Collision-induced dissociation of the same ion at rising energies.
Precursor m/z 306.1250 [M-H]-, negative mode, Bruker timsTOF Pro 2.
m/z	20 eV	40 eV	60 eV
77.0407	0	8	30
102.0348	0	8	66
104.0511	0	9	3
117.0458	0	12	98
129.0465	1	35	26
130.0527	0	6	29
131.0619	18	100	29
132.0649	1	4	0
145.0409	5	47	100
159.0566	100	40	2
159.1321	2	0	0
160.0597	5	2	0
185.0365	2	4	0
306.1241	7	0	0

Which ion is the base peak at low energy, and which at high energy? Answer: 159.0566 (C9H7N2O-) and 145.0409 (C8H5N2O-), respectively.
Provide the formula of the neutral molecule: C18H17N3O2
Propose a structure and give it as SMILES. Cc1cc(C)cc(NC(=O)Cn2c(=O)cnc3ccccc32)c1
